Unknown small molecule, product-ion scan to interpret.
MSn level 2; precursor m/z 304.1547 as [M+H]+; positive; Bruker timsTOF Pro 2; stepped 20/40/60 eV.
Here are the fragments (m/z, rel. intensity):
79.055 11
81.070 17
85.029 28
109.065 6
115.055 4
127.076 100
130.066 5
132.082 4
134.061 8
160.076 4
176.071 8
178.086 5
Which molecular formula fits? C17H21NO4. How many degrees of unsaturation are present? 8. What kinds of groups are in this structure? carboxylic acid, amide, benzene ring. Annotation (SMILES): C1CCOC1CCC(=O)Nc1ccc(C2CC2C(=O)O)cc1. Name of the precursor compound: rac-(1R,2R)-2-{4-[3-(oxolan-2-yl)propanamido]phenyl}cyclopropane-1-carboxylic acid.
